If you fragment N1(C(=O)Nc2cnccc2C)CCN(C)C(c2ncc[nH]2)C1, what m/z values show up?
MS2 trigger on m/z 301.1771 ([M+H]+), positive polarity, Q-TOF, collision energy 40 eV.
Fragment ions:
strong (>30%): 99.0924 135.0560
medium (5-30%): 84.0690 107.0611
weak (<5%): 167.1297
